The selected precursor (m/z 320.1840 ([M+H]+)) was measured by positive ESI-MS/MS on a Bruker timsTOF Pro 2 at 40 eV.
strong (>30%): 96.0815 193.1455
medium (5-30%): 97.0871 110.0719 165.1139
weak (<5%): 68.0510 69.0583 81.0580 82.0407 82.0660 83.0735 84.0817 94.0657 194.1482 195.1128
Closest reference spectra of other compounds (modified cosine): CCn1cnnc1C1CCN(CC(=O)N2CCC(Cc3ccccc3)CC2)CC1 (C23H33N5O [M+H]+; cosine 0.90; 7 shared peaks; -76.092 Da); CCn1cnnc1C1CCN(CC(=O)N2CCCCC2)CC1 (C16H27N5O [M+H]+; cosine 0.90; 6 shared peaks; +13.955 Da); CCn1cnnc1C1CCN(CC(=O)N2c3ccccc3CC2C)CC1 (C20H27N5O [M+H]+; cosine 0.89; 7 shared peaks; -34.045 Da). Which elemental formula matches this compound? C14H21N7O2. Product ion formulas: 193.1455 C10H17N4+; 165.1139 C8H13N4+; 110.0719 C5H8N3+; 96.0815 C6H10N+; 82.0407 C3H4N3+. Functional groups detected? ester; methoxy; tertiary amine; piperidine. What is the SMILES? CCn1ncnc1CN1CCCC(n2cc(C(=O)OC)nn2)C1.
